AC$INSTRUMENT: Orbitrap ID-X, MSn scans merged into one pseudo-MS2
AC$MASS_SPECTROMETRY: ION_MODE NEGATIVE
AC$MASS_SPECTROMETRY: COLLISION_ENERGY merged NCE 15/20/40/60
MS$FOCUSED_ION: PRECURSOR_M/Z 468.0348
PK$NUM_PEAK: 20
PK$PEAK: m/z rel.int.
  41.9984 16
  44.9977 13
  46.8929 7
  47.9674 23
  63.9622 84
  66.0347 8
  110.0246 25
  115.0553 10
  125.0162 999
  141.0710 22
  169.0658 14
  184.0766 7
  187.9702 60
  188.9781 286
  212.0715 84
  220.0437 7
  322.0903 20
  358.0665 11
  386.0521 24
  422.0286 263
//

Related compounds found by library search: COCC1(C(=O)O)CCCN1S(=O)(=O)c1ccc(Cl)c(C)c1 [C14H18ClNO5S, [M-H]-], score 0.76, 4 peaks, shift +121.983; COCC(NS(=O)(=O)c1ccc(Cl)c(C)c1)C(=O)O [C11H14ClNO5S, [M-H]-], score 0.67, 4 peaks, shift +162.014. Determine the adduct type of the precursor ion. [M+HCOO]-. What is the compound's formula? C19H18ClNO4S2. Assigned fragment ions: 422.0286 C19H17ClNO4S2-; 188.9781 C7H6ClO2S-; 125.0162 C7H6Cl-; 63.9622 O2S-. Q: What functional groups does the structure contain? amide; sulfone; benzene ring; furan; thiophene; aryl chloride. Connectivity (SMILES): o1c(CS(=O)(=O)Cc2ccccc2Cl)ccc1C(=O)NCCc1cccs1.
